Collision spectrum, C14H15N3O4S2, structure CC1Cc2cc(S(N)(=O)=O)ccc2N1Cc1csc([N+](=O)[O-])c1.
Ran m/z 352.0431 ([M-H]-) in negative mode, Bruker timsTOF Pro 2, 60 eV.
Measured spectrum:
84.975; 46
85.066; 29
103.021; 4
112.077; 12
116.049; 24
120.081; 100
127.060; 4
130.067; 5 [C9H8N-]
171.091; 5
172.111; 4
172.115; 4
175.089; 3
195.024; 62 [C8H7N2O2S-]
209.039; 6 [C9H9N2O2S-]
